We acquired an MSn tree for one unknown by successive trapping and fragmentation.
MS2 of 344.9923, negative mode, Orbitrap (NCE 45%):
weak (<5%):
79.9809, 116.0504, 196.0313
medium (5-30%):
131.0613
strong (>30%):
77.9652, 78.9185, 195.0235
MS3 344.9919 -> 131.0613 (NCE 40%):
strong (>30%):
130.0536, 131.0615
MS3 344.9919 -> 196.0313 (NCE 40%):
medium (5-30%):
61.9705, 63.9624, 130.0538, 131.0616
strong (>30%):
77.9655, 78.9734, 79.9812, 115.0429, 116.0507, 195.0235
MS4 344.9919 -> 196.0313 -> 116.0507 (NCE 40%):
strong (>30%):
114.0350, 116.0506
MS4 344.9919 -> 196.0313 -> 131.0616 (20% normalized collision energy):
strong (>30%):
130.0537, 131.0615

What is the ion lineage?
C12H14BrN2O3S- -(C4H6BrO)-> C8H8N2O2S-
1. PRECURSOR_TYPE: [M-H]-
2. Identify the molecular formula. C12H15BrN2O3S
3. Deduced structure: CC(C)C(=O)N1CCc2cc(Br)c(S(N)(=O)=O)cc21
